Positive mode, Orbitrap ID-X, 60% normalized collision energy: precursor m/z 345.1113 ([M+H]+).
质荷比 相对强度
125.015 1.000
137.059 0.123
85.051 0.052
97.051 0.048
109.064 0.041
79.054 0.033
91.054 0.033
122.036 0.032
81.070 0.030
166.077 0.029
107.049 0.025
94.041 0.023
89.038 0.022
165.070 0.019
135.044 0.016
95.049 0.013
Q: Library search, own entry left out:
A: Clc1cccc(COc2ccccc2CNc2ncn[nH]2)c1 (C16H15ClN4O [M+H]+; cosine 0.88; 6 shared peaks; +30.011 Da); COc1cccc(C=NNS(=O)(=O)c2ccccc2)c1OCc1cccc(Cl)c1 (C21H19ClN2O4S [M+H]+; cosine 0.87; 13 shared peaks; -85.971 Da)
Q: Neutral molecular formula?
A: C17H17ClN4O2
Q: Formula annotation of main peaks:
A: 137.059 C8H9O2+; 125.015 C7H6Cl+; 85.051 C2H5N4+
Q: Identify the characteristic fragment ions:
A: 125.015 = chlorobenzyl, 91.054 = benzyl/tropylium
Q: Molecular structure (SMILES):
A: COc1cccc(CNc2ncn[nH]2)c1OCc1ccc(Cl)cc1
Q: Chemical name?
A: N-{2-[(4-chlorobenzyl)oxy]-3-methoxybenzyl}-4H-1,2,4-triazol-3-amine
